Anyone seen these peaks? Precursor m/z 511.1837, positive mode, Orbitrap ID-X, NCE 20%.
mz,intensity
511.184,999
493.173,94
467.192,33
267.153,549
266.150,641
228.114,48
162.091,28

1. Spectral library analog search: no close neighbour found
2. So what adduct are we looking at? [M+H]+
3. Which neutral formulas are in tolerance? C28H25F3N2O4 (-0.4 ppm), C23H37ClFO5PS (-1.5 ppm), C24H35N2O4PS2 (-2.3 ppm), C25H27ClN6O4 (-3.5 ppm), C22H36ClFN2O4S2 (-4.9 ppm); 206 CHNOPSFCl formulas within 5 ppm
4. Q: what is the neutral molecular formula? C28H25F3N2O4
5. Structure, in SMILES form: COc1ccc2nccc(C(=O)CCC3CCN(CC#Cc4cc(F)cc(F)c4F)CC3C(=O)O)c2c1
